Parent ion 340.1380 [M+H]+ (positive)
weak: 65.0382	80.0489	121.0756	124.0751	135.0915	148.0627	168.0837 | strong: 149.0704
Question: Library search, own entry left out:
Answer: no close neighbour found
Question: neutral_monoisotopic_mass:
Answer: 339.1307
Question: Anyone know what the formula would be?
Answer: C15H16F3N5O
Question: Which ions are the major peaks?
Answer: 149.0704 C8H9N2O+
Question: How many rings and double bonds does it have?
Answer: 9
Question: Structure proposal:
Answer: c1(C)cc(NC(=O)N2CCn3nc(C(F)(F)F)cc3C2)cc(C)n1
Question: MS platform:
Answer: Orbitrap ID-X
Question: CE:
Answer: NCE 60%
